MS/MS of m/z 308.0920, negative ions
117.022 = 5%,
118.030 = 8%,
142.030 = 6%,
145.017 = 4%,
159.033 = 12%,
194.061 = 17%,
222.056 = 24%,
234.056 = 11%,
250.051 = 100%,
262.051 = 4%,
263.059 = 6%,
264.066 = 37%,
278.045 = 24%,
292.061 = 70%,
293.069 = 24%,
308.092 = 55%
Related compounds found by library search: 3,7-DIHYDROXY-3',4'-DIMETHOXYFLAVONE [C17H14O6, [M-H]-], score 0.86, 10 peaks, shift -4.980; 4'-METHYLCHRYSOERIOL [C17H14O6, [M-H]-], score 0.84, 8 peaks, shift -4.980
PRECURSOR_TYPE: [M-H]-
Candidate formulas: C11H17F6NS (+2.2 ppm), C18H15NO4 (-2.7 ppm), C7H16F4N5O2P (+4.9 ppm); 26 CHNOPSFCl formulas within 5 ppm
Formula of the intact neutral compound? C18H15NO4
Annotate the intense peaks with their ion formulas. 292.061 C17H10NO4-, 264.066 C16H10NO3-, 250.051 C15H8NO3-
Structure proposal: COc1cc2[nH]cc(C(=O)c3ccccc3)c(=O)c2cc1OC
Which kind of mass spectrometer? Orbitrap ID-X, MSn scans merged into one pseudo-MS2
Energy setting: NCE 20/40/45/60 merged
